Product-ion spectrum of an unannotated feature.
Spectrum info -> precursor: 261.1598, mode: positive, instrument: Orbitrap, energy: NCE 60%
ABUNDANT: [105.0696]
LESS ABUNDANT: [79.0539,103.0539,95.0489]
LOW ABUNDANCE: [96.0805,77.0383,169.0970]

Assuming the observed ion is [M+H]+, M is 261.1598 - 1.0073 = 260.1525 Da.
Formula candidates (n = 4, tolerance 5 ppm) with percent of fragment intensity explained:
C15H20N2O2 +0.2 ppm, 100%
C8H20N8S -2.5 ppm, 85%
C12H21FN2O3 -4.2 ppm, 22%
The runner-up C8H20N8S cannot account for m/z 95.0489, which C15H20N2O2 explains as C6H7O+.
The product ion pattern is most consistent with C15H20N2O2 (mass error +0.2 ppm, RDBE 7).
MS2 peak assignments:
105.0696 C8H9+, loss of C7H12N2O2
103.0539 C8H7+, loss of C7H14N2O2
96.0805 C6H10N+, loss of C9H11NO2
95.0489 C6H7O+, loss of C9H14N2O
79.0539 C6H7+, loss of C9H14N2O2
77.0383 C6H5+, loss of C9H16N2O2; phenyl
Possible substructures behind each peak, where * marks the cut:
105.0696 *CCc1ccccc1
103.0539 *CCc1ccccc1
79.0539 *c1ccccc1
77.0383 *c1ccccc1
Final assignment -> fenspiride, C15H20N2O2, O=C1NCC2(CCN(CCc3ccccc3)CC2)O1
Assigned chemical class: Azaspirodecane derivatives
